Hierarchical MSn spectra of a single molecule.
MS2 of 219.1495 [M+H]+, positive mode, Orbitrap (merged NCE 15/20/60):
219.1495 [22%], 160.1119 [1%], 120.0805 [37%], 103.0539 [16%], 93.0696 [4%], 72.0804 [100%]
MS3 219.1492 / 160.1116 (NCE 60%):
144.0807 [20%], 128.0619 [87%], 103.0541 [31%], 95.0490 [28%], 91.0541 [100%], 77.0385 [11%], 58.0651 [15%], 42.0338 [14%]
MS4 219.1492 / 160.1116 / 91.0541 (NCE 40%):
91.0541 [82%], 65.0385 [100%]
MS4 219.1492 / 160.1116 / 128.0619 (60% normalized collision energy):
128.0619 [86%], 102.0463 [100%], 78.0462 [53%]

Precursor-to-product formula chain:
C13H19N2O+, minus C2H5NO gives C11H14N+, minus C4H7N gives C7H7+
C13H19N2O+, minus C2H5NO gives C11H14N+, minus CH6N gives C10H8+
{"formula": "C13H18N2O", "smiles": "CN1C(=O)C(Cc2ccccc2)NC1(C)C"}
